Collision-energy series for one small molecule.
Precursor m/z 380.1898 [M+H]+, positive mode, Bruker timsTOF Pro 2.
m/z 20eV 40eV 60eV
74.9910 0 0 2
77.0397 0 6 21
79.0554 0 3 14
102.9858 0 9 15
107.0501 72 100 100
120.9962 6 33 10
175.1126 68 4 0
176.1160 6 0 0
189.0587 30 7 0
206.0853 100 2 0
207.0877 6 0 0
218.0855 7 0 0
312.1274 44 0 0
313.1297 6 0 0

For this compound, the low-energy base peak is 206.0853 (C8H16NO3S+) and the high-energy base peak is 107.0501 (C7H7O+).
Fragment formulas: 312.1274 C15H22NO4S+; 206.0853 C8H16NO3S+; 189.0587 C8H13O3S+; 175.1126 C12H15O+; 120.9962 C3H5O3S+; 107.0501 C7H7O+; 102.9858 C3H3O2S+; 79.0554 C6H7+. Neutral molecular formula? C20H29NO4S. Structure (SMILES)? O=C(CCS(=O)(=O)C1CCCC1)NCc1ccccc1OC1CCCC1.
